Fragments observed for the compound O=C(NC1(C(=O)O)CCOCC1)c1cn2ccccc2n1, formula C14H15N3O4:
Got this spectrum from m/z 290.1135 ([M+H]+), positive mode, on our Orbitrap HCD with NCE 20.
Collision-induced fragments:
|mz|norm. int.|Annotation|
|---:|---:|---:|
|144.056|0.026|C8H6N3+|
|153.066|0.027||
|162.066|0.066|C8H8N3O+|
|163.050|0.429||
|214.098|0.025|C12H12N3O+|
|226.098|0.132|C13H12N3O+|
|244.108|1.000|C13H14N3O2+|
|290.114|0.486|C14H16N3O4+|
